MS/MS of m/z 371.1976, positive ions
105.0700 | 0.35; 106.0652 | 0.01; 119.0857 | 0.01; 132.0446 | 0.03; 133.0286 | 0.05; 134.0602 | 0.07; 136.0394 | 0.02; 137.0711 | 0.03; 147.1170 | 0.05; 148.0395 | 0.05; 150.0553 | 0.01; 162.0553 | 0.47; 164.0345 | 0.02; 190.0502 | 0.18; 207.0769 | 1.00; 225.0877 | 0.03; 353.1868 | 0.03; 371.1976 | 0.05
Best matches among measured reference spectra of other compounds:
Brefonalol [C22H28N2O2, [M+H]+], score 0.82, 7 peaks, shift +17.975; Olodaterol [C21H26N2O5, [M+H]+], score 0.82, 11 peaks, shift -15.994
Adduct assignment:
[M+H]+
Calculate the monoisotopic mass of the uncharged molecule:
370.1893
Give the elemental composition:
C21H26N2O4
Which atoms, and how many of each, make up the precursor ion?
C21H27N2O4+
Suggested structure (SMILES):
Cc1ccccc1CC(C)(C)NCC(O)c1ccc(O)c2c1OCC(=O)N2
Instrument:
Orbitrap ID-X
Energy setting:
NCE 20/30/60 merged
